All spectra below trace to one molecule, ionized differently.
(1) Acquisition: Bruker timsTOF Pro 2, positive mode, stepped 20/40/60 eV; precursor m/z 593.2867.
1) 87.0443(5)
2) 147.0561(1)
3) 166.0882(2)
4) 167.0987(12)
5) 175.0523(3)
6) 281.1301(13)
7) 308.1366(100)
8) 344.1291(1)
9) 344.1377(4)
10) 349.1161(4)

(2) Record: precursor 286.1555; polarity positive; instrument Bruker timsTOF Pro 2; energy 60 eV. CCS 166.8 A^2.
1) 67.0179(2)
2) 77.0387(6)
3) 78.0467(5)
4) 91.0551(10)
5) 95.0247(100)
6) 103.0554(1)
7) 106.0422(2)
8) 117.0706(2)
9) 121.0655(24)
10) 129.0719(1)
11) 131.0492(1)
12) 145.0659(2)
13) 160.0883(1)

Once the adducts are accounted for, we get 285.1487 from 593.2867 as [2M+Na]+, 285.1482 from 286.1555 as [M+H]+.
Suggest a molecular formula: C16H19N3O2. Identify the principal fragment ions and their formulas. from the [M+H]+ precursor, 121.0655 C8H9O+, 95.0247 C4H3N2O+, 91.0551 C7H7+, 78.0467 C6H6+, 77.0387 C6H5+. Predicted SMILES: C1CN(C(=O)c2cc[nH]n2)CC1Cc1ccc(OC)cc1.
